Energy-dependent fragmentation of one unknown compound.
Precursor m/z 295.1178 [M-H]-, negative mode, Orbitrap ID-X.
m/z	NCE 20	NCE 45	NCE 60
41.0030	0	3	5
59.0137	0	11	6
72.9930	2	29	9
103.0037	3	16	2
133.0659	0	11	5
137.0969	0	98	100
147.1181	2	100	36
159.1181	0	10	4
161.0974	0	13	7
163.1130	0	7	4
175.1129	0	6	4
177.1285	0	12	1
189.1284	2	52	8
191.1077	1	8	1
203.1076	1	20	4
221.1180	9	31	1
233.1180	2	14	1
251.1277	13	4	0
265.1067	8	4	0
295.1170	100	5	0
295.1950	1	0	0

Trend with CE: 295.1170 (C15H19O6-) dominant early, 137.0969 (C9H13O-) dominant late.
FRAGMENTS: 251.1277 C14H19O4-; 233.1180 C14H17O3-; 221.1180 C13H17O3-; 203.1076 C13H15O2-; 189.1284 C13H17O-; 177.1285 C12H17O-; 161.0974 C11H13O-; 147.1181 C11H15-
FORMULA: C15H20O6
SMILES: C1=C(C(=O)O)C2COC(=O)C(O)(CO)C23CC(C)(C)CC13
